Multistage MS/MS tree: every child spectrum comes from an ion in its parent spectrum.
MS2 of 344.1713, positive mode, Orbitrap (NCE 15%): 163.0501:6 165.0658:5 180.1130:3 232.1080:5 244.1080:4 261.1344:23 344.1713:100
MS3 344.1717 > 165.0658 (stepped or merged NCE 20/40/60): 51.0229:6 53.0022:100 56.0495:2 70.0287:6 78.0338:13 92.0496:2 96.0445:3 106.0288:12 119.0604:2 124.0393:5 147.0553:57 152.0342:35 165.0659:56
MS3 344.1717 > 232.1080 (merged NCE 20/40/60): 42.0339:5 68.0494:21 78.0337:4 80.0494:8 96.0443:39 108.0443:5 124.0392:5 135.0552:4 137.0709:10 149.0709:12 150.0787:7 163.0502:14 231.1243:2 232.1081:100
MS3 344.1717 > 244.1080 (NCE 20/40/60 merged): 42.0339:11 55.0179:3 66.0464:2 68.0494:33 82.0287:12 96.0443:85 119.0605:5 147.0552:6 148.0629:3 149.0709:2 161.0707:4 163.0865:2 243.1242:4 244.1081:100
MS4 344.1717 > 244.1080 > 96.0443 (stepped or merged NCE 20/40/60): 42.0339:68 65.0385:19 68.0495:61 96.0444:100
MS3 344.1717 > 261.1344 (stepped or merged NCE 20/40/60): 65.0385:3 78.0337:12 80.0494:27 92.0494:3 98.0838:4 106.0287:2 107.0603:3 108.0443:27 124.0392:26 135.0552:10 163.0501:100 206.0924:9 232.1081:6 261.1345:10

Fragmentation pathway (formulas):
C17H22N5O3+ -(C9H13N3O)-> C8H9N2O2+
C17H22N5O3+ -(C5H8N2O)-> C12H14N3O2+
C17H22N5O3+ -(C4H8N2O)-> C13H14N3O2+ -(C8H8N2O)-> C5H6NO+
C17H22N5O3+ -(C4H5NO)-> C13H17N4O2+
What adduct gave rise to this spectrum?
[M+H]+
State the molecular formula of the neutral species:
C17H21N5O3
Any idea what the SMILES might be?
CNC(=O)c1ccc(C(=O)N2CCN(Cc3cc(C)no3)CC2)cn1
